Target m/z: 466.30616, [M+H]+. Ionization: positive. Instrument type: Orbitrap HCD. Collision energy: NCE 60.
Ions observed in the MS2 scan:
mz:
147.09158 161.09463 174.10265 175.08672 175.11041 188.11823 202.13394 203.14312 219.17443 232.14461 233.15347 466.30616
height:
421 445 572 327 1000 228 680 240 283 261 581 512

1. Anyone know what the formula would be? C28H39N3O3
2. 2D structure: c1c(C)c(C)cc2c1nc(NCCCO)n2CC(=O)c1cc(C(C)(C)C)c(O)c(C(C)(C)C)c1
